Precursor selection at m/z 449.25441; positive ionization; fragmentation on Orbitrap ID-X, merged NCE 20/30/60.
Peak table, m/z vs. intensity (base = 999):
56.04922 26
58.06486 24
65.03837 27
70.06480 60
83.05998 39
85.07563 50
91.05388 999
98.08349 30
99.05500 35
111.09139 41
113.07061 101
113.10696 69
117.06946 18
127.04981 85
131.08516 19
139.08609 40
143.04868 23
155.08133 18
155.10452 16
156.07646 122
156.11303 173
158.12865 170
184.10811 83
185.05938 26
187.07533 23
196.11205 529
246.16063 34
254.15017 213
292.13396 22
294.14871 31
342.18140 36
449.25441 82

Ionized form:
[M+H]+
Formula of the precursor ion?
C26H33N4O3+
Determine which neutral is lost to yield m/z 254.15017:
C14H13N
Give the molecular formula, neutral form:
C26H32N4O3
Total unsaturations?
13
Annotated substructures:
amide, lactam, tertiary amine, benzene ring
Structure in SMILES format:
NC(=O)CN1CCCN(C(=O)C2CCC(=O)N(Cc3ccccc3)C2c2ccccc2)CC1
